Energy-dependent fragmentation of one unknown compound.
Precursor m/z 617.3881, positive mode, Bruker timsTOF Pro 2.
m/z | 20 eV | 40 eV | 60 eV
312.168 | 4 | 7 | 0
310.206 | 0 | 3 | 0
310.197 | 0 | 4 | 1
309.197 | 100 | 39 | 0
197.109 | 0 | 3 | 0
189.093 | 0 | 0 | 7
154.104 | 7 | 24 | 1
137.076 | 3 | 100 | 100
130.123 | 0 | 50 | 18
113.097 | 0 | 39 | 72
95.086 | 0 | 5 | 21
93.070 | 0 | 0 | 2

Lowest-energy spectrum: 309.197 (C17H26FN2O2+) on top. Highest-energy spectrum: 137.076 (C9H10F+) on top.
Which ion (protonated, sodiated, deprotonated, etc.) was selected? [2M+H]+. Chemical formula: C17H25FN2O2. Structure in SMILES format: Cc1cc(CNC(=O)NC(C)C2CCOCC2)cc(C)c1F.
